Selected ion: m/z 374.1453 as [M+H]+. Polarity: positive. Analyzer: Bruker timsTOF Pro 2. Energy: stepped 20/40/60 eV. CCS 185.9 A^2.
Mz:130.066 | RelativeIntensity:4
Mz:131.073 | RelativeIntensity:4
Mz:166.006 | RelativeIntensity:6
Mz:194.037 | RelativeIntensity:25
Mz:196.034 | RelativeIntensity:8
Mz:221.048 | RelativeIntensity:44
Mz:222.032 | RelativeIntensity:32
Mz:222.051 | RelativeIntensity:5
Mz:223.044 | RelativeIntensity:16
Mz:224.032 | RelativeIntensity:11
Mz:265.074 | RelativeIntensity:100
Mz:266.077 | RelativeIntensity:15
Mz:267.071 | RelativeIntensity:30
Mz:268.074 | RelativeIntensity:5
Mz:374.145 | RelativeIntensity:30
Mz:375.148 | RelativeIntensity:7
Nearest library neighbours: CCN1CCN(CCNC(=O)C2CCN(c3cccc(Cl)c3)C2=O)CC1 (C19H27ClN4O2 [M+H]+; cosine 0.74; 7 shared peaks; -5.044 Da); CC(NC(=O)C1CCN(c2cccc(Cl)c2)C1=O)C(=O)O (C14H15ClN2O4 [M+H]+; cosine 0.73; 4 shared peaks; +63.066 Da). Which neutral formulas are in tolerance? C15H21F2N5O2S (-1.0 ppm), C9H20F5N5O5 (-1.2 ppm), C17H22ClF2N3O2 (+3.1 ppm), C14H20FN5O6 (-4.7 ppm), C9H21ClF5N7O (-9.7 ppm); 86 CHNOPSFCl formulas within 10 ppm. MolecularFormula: C17H22ClF2N3O2. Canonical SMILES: CCN(CCNC(=O)c1cc(N2CCCC2=O)ccc1Cl)CC(F)F. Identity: 2-chloro-N-{2-[(2,2-difluoroethyl)(ethyl)amino]ethyl}-5-(2-oxopyrrolidin-1-yl)benzamide.
